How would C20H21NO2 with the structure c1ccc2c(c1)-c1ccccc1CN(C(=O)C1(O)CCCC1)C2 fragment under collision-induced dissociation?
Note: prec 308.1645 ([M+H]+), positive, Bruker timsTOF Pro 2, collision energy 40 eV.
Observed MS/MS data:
HIGH, > 30 %: 179.0864, 194.0973
MID, 5–30 %: 95.0494, 167.0863, 178.0783, 262.1599
LOW, ≤ 5 %: 165.0707, 166.0778
Ion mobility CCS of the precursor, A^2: 172.2
